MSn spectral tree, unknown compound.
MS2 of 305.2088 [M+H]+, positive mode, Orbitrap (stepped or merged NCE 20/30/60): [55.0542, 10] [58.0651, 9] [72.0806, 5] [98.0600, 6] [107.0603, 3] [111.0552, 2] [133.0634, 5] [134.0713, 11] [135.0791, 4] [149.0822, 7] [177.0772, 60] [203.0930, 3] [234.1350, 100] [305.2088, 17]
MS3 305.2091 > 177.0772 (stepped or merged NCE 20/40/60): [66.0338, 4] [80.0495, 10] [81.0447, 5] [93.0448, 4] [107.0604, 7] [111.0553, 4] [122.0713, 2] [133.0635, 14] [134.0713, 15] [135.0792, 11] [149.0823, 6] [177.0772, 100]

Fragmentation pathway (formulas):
C15H25N6O+ -(C7H16N2)-> C8H9N4O+
Formula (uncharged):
C15H24N6O
Predicted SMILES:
CN1CCN(c2nccc(CNC(=O)N3CCCC3)n2)CC1
